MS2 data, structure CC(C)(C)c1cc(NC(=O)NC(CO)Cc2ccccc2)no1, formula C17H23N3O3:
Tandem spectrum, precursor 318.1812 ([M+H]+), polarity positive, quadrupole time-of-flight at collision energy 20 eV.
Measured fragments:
#M/Z | Int. | Annotation
91.0549 | 112 | C7H7+
117.0704 | 255 | C9H9+
134.0970 | 136 | C9H12N+
141.1027 | 999 | C7H13N2O+
152.1074 | 711 | C9H14NO+
167.0820 | 323 | C8H11N2O2+
184.1086 | 200 | C8H14N3O2+
300.1711 | 192 | C17H22N3O2+
318.1821 | 602 | C17H24N3O3+
Ion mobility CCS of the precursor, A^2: 180.5
